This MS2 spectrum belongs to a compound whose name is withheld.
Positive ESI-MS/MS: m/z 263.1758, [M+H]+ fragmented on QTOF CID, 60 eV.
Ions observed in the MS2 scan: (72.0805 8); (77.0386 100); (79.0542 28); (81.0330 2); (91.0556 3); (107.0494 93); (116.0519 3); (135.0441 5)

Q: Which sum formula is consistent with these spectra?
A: C15H22N2O2
Q: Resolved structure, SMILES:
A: CC(C)C1(CNC(=O)NCc2cccc(O)c2)CC1
Q: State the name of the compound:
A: 1-[(3-hydroxyphenyl)methyl]-3-{[1-(propan-2-yl)cyclopropyl]methyl}urea
